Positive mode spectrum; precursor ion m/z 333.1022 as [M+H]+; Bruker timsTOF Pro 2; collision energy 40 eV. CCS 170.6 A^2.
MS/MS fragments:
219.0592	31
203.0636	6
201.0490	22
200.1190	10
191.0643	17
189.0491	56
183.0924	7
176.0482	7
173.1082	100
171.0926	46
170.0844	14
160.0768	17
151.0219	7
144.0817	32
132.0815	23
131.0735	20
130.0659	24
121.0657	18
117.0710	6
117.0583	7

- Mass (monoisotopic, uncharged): 332.0943
- Best-matching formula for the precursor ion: C15H17N4O3S+
- Peak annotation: 219.0592 C11H11N2OS+, 203.0636 C11H11N2S+, 201.0490 C11H9N2S+, 191.0643 C10H11N2S+, 189.0491 C10H9N2S+, 173.1082 C11H13N2+, 171.0926 C11H11N2+
- Determine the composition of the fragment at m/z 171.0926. C11H11N2+
- Neutral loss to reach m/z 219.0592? C4H6N2O2
- Formula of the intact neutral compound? C15H16N4O3S
- Hydrogen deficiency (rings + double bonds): 10
- List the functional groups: sulfone; benzene ring; imidazole
- Proposed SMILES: Cc1nc(CS(=O)(=O)c2nccn2-c2cccc(C)c2C)no1
- Name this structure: 3-({[1-(2,3-dimethylphenyl)-1H-imidazol-2-yl]sulfonyl}methyl)-5-methyl-1,2,4-oxadiazole
